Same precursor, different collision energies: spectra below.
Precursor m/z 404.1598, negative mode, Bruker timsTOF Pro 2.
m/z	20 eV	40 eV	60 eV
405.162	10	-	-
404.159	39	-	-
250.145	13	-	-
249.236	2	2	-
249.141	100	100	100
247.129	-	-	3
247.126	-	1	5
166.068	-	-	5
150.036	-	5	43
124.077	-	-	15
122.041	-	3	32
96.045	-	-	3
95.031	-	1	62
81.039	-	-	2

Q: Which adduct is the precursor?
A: [M-H]-
Q: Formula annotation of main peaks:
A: 249.141 C14H18FN2O-, 150.036 C8H5FNO-, 124.077 C7H10NO-, 122.041 C7H5FN-, 95.031 C6H4F-
Q: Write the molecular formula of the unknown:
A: C21H22F3N3O2
Q: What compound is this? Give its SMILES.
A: O=C(CC1CCCN(C(=O)Nc2ccc(F)c(F)c2)C1)NCc1ccc(F)cc1
